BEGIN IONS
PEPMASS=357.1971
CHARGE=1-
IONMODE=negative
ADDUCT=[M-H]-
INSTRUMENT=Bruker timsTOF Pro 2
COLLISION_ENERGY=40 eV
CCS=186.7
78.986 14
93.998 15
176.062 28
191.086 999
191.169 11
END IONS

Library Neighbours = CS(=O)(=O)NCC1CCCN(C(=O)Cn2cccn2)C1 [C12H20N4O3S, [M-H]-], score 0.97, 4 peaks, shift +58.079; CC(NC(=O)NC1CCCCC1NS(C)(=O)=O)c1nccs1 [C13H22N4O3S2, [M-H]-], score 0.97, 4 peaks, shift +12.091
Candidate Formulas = C24H26N2O (-0.4 ppm), C16H30N4O3S (+1.4 ppm), C14H32F2N4S2 (+2.0 ppm), C15H32ClFN2O4 (+2.5 ppm); 40 CHNOPSFCl formulas within 10 ppm
Formula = C16H30N4O3S
Smiles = CS(=O)(=O)NCC1CCCN(C(=O)NC2CCN(C3CC3)CC2)C1
